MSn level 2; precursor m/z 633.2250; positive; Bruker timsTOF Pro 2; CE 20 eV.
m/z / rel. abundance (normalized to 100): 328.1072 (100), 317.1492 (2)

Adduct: [2M+Na]+
MONOISOTOPIC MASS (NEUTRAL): 305.1176
Which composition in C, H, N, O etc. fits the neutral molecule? C15H16FN3O3
What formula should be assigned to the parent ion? C30H32F2N6NaO6+
